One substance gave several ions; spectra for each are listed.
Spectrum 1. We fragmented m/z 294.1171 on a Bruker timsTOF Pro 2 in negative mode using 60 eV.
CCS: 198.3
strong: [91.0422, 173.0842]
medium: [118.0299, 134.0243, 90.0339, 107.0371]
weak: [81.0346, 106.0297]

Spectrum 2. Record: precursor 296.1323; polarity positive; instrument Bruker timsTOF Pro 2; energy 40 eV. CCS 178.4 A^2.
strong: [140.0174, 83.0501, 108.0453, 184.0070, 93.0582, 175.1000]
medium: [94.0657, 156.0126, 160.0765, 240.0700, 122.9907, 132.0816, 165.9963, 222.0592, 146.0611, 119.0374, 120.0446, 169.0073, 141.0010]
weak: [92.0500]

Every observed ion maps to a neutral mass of 295.1244 from 294.1171 as [M-H]-; 295.1250 from 296.1323 as [M+H]+.
1. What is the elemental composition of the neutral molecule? C15H21NO3S
2. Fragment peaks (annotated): from the [M-H]- precursor, 173.0842 C11H11NO-, 118.0299 C7H4NO-, 90.0339 C6H4N-
3. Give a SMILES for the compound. CC1CC1C(=O)Nc1ccc(S(=O)(=O)C(C)(C)C)cc1
